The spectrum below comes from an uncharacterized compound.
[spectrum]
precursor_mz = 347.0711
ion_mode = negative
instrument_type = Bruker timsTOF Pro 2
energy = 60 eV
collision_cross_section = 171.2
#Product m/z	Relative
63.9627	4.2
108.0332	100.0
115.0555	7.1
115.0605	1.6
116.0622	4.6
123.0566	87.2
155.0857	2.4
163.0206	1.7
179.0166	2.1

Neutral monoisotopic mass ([M-H]-): 347.0711 + 1.0073 = 348.0784 Da
Formula: C16H16N2O5S, +1.1 ppm, RDBE 10 (one of 116 candidates at 10 ppm).
Identify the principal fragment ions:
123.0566 C6H7N2O-, loss of C10H8O4S
116.0622 C9H8-, loss of C7H7N2O5S
115.0555 C9H7-, loss of C7H8N2O5S
108.0332 C5H4N2O-, loss of C11H11O4S
63.9627 O2S-, loss of C16H15N2O3
Suggested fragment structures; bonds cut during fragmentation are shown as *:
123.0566 *Nc1cccn(C)c1=O
116.0622 *c1cc(*)c2c(c1)CCC2
115.0555 *c1cc(*)c2c(c1)CCC2
108.0332 *Nc1cccn(*)c1=O
Thus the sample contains 7-[(1-methyl-2-oxo-1,2-dihydropyridin-3-yl)sulfamoyl]-2,3-dihydro-1H-indene-5-carboxylic acid (C16H16N2O5S), drawn as Cn1cccc(NS(=O)(=O)c2cc(C(=O)O)cc3c2CCC3)c1=O.
